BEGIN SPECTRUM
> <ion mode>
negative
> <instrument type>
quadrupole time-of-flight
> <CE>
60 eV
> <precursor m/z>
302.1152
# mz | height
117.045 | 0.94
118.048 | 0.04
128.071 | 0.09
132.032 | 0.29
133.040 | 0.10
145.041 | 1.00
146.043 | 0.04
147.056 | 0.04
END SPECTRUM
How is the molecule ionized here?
[M-H]-
Molecular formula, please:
C15H17N3O4
Can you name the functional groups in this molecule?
carboxylic acid; amide; benzene ring; piperidine; imidazole
Structure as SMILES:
OC(=O)C1CCCN(C(=O)Cn2c(=O)[nH]c3ccccc32)C1
